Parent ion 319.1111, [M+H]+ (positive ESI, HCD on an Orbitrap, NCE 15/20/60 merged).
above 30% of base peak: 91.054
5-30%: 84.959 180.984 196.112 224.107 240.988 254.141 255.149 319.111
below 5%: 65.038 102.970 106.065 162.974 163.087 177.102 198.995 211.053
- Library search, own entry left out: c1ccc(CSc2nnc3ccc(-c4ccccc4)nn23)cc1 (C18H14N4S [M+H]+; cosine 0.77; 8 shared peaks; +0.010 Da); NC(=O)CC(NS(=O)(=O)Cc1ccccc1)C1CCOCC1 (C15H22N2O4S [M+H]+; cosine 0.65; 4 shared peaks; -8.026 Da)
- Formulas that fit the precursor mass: C16H18N2O3S (0.0 ppm), C11H21F2O6P (-1.8 ppm), C17H11FN6 (+2.8 ppm), C10H21Cl2FN4O2 (+4.0 ppm); 33 CHNOPSFCl formulas within 5 ppm
- Formula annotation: C16H18N2O3S
- Assign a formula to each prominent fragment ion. 211.053 C9H11N2O2S+; 91.054 C7H7+
- Any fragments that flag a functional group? 91.054 = benzyl/tropylium
- Give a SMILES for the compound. CNC(=O)Cc1ccc(NS(=O)(=O)Cc2ccccc2)cc1
